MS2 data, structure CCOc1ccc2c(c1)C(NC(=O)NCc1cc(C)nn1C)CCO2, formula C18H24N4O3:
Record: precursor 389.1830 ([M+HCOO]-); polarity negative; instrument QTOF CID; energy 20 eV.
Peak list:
strong (>30%): 192.103 [C11H14NO2-] 343.178 [C18H23N4O3-]
medium (5-30%): 163.064 [C7H7N4O-]
